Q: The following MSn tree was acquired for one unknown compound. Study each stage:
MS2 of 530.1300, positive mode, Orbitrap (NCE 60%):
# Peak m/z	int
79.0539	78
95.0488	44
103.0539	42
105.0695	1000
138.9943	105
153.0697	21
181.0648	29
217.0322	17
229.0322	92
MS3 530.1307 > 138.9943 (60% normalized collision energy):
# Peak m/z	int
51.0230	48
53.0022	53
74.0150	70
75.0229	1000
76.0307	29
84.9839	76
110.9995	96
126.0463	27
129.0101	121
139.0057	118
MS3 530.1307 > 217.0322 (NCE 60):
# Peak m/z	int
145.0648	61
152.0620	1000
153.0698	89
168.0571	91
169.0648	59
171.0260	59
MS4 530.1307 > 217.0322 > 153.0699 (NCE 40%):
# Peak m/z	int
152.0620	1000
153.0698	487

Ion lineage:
C29H25ClN3O3S+ -(C22H21N3O2S)-> C7H4ClO+
C29H25ClN3O3S+ -(C17H16ClN3O)-> C12H9O2S+ -(O2S)-> C12H9+
ADDUCT: [M+H]+
FORMULA: C29H24ClN3O3S
SMILES: c1cccc(S(=O)(=O)NC#N)c1-c1ccc(CN(Cc2ccc(C)cc2)C(=O)c2ccccc2Cl)cc1
